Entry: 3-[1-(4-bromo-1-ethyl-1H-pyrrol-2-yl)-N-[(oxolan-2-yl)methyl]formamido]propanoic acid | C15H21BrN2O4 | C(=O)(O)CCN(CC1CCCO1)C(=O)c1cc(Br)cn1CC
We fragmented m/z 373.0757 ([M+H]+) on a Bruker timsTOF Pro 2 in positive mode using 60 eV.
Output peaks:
Product m/z  INTENSITY
92.0504  15
92.9346  6
93.0581  43
112.0767  5
116.9343  10
143.9449  83
144.9653  6
156.9525  3
171.9399  78
171.9761  13
173.9552  4
181.9604  11
199.9711  100
